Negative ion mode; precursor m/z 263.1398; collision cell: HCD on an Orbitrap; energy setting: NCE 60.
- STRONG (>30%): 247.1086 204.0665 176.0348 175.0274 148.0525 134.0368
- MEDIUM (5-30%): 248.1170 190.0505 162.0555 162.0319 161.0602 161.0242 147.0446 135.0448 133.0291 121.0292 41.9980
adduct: [M-H]-
formula: C14H20N2O3
smiles: COc1cc(C=CC(=O)NCCCCN)ccc1O
name: Feruloylputrescine
